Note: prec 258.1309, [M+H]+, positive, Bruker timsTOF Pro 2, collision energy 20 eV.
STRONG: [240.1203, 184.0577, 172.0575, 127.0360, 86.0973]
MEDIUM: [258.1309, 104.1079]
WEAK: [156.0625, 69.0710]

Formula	C13H17F2NO2
Smiles	CC(C)C(O)CNC(=O)Cc1ccc(F)cc1F
